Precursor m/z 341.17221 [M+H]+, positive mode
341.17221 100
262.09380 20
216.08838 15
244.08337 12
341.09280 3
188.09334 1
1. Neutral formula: C17H20N6O2
2. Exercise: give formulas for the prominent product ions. 244.08337 C11H10N5O2+; 216.08838 C10H10N5O+
3. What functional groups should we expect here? lactam, pyridine, pyrimidine
4. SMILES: C1(=O)NC2(CCCCC2)n2c1c(C)cc(Nc1cc(N)ncn1)c2=O
5. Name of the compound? Tomivosertib
6. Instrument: Orbitrap ID-X
7. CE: NCE 20
